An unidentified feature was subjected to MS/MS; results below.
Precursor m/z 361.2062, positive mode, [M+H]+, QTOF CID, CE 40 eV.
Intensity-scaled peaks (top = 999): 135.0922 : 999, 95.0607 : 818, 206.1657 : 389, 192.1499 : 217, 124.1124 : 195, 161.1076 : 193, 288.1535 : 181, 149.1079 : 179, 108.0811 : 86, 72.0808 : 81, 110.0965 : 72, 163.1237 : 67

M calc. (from [M+H]+): 361.2062 - 1.0073 = 360.1989 Da
45 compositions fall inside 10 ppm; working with C19H28N4OS (+1.5 ppm; RDBE 8).
Annotated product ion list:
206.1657 C12H20N3+, loss of C7H9NOS
192.1499 C11H18N3+, loss of C8H11NOS
135.0922 C8H11N2+, loss of C11H18N2OS
124.1124 C8H14N+, loss of C11H15N3OS
95.0607 C5H7N2+, loss of C14H22N2OS
Proposed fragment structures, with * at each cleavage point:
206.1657 *CC1CCCN(CC)C1c1cnn(C)c1
192.1499 *C1CCCN(CC)C1c1cnn(C)c1
124.1124 *CC1CCCN(CC)C1*
95.0607 *C(*)c1cnn(C)c1
In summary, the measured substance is CCN1CCCC(CN(C)C(=O)Cc2cccs2)C1c1cnn(C)c1, of composition C19H28N4OS.
Similar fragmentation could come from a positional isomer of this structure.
